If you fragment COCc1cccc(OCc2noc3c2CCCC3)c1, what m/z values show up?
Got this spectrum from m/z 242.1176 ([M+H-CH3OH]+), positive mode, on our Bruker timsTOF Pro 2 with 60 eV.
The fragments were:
77.039 (100, C6H5+), 91.055 (55, C7H7+), 115.055 (51, C9H7+), 128.060 (42), 130.066 (38, C9H8N+), 154.066 (47, C11H8N+), 210.092 (37, C14H12NO+), 212.108 (44, C14H14NO+)
Ion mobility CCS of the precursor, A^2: 151.2
